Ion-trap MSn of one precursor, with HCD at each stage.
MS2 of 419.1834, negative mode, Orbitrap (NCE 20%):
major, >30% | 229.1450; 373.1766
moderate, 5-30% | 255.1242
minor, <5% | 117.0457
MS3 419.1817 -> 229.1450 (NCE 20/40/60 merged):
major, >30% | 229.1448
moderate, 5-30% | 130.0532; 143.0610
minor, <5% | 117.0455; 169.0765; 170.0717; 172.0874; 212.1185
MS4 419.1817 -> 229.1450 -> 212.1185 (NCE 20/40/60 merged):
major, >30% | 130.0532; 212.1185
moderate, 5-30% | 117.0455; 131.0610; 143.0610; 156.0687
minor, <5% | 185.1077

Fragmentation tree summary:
C22H23N6O3- -(C9H6N2O3)-> C13H17N4- -(H3N)-> C13H14N3-
Question: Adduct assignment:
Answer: [M+HCOO]-
Question: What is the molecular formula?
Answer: C21H22N6O
Question: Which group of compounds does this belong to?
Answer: Benzenoids > Benzene and substituted derivatives > N-phenylureas
Question: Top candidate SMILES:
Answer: CN1CCC(NC(=O)Nc2ccc(C#N)cc2)CC1c1nc2ccccc2[nH]1
Question: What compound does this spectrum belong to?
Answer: Glasdegib
